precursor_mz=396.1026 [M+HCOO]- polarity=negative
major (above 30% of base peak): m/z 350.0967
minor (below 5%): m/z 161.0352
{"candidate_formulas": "C17H11F2N7 (0.0 ppm), C19H14F5N (-0.7 ppm), C19H17N3O2S (+0.7 ppm), C16H18FN3O3S (-2.5 ppm); 46 CHNOPSFCl formulas within 5 ppm", "formula": "C19H17N3O2S", "smiles": "NC(=O)c1cccc(NC(=O)c2c(-n3cccc3)sc3c2CCC3)c1", "instrument": "Orbitrap ID-X", "collision_energy": "15% (normalized)"}
